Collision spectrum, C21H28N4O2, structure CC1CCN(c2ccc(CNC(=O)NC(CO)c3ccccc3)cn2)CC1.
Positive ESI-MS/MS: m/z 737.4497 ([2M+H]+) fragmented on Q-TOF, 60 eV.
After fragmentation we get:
# big peaks
177.139 [C11H17N2+] 189.139 [C12H17N2+]
# mid-size peaks
232.145 [C13H18N3O+] 369.230 [C21H29N4O2+]
# small peaks
190.134 [C11H16N3+]
